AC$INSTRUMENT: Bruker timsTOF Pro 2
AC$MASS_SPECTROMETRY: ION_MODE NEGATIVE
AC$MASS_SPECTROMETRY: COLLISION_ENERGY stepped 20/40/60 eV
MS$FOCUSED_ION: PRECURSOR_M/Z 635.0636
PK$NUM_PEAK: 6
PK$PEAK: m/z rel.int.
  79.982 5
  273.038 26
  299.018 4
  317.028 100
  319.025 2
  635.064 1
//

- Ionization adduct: [2M-H]-
- Which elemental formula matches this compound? C11H14N2O5S2
- Assign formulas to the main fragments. 79.982 H2NO2S-
- What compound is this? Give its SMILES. Cc1sc(C(=O)N2CCCC2C(=O)O)cc1S(N)(=O)=O
- State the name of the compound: 1-(5-methyl-4-sulfamoylthiophene-2-carbonyl)pyrrolidine-2-carboxylic acid
